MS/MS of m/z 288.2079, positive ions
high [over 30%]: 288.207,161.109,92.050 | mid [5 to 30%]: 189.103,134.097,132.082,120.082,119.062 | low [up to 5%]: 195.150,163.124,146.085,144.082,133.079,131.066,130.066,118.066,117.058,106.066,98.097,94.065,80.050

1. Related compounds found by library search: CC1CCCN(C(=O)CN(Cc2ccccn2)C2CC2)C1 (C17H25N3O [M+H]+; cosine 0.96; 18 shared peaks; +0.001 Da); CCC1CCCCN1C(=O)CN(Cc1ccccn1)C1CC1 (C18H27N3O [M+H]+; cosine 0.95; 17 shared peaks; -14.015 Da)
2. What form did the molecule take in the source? [M+H]+
3. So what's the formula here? C17H25N3O
4. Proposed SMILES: c1cccc(CN(CC(=O)N2CCCCCC2)C2CC2)n1
5. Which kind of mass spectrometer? Bruker timsTOF Pro 2
6. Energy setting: stepped 20/40/60 eV
